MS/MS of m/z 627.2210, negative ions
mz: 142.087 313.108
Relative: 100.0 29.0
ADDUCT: [2M-H]-
FORMULA: C13H19ClN4O3
FRAGMENTS: 142.087 C7H12NO2-
RDBE: 6
GROUPS: carboxylic acid; urea; piperidine; pyrazole; aryl chloride
SMILES: CC1CC(C(=O)O)CN(C(=O)NCc2nn(C)cc2Cl)C1
INSTRUMENT: Bruker timsTOF Pro 2
COLLISION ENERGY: 40 eV
CCS: 233.9
